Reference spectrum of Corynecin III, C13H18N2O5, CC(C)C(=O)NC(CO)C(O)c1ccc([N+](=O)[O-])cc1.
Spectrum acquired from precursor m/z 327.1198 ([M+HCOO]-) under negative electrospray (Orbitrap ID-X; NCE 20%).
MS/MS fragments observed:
194.0452:100; 281.1138:35; 151.0269:23; 176.0347:21; 152.0347:13; 86.0606:13; 128.0712:8; 59.0133:2; 136.0399:2
